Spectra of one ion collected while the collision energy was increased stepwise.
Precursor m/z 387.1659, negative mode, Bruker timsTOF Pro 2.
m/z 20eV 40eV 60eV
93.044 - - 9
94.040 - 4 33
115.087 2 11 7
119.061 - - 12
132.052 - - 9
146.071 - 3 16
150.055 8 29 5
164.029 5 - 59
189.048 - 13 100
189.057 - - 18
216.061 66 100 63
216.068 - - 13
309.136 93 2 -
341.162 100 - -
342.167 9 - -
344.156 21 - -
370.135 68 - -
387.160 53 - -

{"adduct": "[M+HCOO]-", "formula": "C18H22N4O3", "smiles": "COc1ccc(C(=O)NCC2CC(OC)CN2c2ccncn2)cc1"}
